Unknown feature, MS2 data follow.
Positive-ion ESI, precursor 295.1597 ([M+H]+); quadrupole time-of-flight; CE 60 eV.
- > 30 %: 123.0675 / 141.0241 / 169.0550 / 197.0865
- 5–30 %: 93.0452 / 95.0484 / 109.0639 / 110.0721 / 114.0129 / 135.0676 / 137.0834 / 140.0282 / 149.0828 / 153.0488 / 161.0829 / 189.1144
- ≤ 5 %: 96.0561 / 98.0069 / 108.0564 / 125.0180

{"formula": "C14H22N4OS", "smiles": "COC1CCC(Nc2cc(N3CCSCC3)ncn2)C1"}
